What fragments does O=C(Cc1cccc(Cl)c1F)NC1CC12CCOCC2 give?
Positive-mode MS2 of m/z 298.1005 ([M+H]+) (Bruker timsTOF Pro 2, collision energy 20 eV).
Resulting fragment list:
up to 5%: m/z 81.071, 82.066, 91.055, 224.065, 280.091
5 to 30%: m/z 93.071, 98.097, 110.097, 143.007, 200.028, 268.091
over 30%: m/z 111.081, 128.108, 188.029, 298.101
